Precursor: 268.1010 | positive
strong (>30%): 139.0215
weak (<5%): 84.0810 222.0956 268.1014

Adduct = [M+H]+
Formula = C13H17NO3S
Fragments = 139.0215 C7H7OS+
Smiles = Cc1cc(C(=O)N2CCCCC2C(=O)O)sc1C
Name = 1-(4,5-dimethylthiophene-2-carbonyl)piperidine-2-carboxylic acid
Instrument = Bruker timsTOF Pro 2
Collision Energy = 20 eV
Ccs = 159.4
